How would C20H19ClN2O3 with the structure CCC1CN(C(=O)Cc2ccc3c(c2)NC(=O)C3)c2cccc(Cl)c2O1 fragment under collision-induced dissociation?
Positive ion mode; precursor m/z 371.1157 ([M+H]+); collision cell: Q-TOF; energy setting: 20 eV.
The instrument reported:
m/z = 146.0607 | ab = 759 | assignment = C9H8NO+ / m/z = 156.0216 | ab = 59 | assignment = C7H7ClNO+ / m/z = 174.0556 | ab = 36 | assignment = C10H8NO2+ /
m/z = 198.0689 | ab = 1000 | assignment = C10H13ClNO+ / m/z = 371.1165 | ab = 528 | assignment = C20H20ClN2O3+
